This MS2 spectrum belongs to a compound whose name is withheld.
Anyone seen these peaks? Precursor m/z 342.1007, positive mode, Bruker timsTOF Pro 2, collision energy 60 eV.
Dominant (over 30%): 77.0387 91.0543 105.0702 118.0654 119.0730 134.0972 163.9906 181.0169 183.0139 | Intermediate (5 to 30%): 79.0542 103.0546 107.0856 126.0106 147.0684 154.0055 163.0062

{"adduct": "[M+H]+", "formula": "C18H16ClN3O2", "name": "2-(7-chloro-4-oxo-3,4-dihydroquinazolin-3-yl)-N-(2,5-dimethylphenyl)acetamide", "smiles": "Cc1ccc(C)c(NC(=O)Cn2cnc3cc(Cl)ccc3c2=O)c1"}
